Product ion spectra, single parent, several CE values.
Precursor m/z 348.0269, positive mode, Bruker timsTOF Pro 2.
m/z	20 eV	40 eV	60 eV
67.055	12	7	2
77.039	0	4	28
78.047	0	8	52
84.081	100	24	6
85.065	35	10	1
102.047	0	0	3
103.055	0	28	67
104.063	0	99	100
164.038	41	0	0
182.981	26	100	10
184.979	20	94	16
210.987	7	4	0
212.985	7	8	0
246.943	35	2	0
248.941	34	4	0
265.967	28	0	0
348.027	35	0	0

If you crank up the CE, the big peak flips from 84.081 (C5H10N+) to 104.063 (C8H8+).
ADDUCT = [M+H]+
FRAGMENTS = 246.943 C8H8BrO2S+, 182.981 C8H8Br+, 164.038 C5H10NO3S+, 104.063 C8H8+, 103.055 C8H7+, 85.065 C5H9O+, 84.081 C5H10N+, 77.039 C6H5+
FORMULA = C13H18BrNO3S
SMILES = Cc1cc(S(=O)(=O)NCC2CCCO2)c(C)cc1Br
NAME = 4-bromo-2,5-dimethyl-N-[(oxolan-2-yl)methyl]benzene-1-sulfonamide
